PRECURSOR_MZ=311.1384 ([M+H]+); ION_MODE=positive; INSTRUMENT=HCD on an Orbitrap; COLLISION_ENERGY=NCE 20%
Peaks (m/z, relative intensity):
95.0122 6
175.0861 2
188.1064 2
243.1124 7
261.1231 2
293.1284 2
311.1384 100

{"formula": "C18H18N2O3", "smiles": "O=C(Nc1ccc2c(c1)CN(C(=O)c1ccco1)CC2)C1CC1"}
